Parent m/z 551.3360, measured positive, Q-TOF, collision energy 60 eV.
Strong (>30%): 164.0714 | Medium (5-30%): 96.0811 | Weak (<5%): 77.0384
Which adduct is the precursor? [2M+H]+
Formula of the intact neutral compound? C15H21N3O2
Annotated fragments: 164.0714 C9H10NO2+; 96.0811 C6H10N+
Total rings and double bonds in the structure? 7
SMILES: CCc1nc(O)c(C(=O)NC2CC3(C2)CC3N)cc1C
